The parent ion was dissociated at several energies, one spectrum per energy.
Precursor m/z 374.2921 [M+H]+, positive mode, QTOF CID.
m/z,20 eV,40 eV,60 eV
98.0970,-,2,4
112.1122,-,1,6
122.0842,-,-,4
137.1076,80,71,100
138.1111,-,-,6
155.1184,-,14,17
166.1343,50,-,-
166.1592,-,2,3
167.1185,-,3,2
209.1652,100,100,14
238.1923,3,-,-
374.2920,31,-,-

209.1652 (C12H21N2O+) is most intense at low collision energy but is overtaken by 137.1076 (C8H13N2+) at high collision energy.
Assign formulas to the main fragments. 209.1652 C12H21N2O+, 166.1343 C9H16N3+, 155.1184 C8H15N2O+, 137.1076 C8H13N2+. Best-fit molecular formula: C21H35N5O. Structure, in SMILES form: CC(NC(=O)N1CC(C)(C)C1c1nccn1C)C1CCCN(C2CCC2)C1.
